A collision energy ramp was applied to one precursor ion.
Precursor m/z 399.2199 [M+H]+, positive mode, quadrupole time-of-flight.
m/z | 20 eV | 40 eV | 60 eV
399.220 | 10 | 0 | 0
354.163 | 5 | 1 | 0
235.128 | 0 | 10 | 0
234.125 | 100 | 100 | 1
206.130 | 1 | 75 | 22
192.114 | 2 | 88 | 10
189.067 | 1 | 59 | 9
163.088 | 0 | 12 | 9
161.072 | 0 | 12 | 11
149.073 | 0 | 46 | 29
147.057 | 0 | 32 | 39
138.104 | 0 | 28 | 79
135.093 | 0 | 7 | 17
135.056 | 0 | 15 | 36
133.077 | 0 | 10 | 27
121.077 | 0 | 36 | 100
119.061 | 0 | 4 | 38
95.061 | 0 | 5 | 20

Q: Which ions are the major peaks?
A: 234.125 C12H16N3O2+, 189.067 C10H9N2O2+
Q: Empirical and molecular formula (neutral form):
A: C22H27FN4O2
Q: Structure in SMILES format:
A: CCN1C(=O)CCC(C(=O)N2CCc3cc(F)cc(C)c3C2)C1c1cnn(C)c1
